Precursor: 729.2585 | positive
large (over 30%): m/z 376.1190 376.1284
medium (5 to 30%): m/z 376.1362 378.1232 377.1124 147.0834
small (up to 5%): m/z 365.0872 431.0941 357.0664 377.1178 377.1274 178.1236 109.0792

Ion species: [2M+Na]+
Neutral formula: C17H18F3N3O2
SMILES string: C1COCCC1(NC(=O)c1cnn(C)c1)c1cccc(C(F)(F)F)c1
Instrument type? Bruker timsTOF Pro 2
Energy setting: 60 eV
CCS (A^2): 255.2
